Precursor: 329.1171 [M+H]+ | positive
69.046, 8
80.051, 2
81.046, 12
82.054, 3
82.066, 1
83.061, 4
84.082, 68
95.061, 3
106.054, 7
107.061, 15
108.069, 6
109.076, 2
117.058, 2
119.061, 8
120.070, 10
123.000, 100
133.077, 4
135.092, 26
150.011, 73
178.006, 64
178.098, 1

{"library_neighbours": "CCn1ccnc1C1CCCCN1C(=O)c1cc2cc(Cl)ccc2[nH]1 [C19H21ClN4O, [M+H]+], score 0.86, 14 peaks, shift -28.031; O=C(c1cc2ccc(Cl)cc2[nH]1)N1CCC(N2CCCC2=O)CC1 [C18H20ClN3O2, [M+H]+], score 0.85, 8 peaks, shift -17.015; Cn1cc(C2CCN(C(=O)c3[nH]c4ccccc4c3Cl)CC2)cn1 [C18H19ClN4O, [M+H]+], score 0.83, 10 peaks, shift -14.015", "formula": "C17H17ClN4O", "smiles": "O=C(c1cc2cc(Cl)ccc2[nH]1)N1CCCCC1c1ncc[nH]1", "instrument": "Bruker timsTOF Pro 2", "collision_energy": "60 eV", "ccs": "182.3"}
